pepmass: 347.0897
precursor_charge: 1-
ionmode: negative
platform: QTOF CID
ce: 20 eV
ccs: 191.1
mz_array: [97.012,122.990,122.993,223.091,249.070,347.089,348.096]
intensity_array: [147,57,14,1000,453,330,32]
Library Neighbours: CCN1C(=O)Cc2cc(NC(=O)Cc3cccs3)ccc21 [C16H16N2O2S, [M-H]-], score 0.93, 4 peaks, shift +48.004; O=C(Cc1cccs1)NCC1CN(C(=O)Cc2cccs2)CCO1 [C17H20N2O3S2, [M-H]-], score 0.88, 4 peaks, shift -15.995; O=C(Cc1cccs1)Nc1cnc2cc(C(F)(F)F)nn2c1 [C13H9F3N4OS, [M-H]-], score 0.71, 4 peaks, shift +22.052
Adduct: [M-H]-
Neutral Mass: 348.0966
Formula: C17H20N2O2S2
Groups: amide; piperidine; thiophene
Smiles: C1CN(C(=O)Cc2cccs2)CCC1NC(=O)c1ccc(C)s1
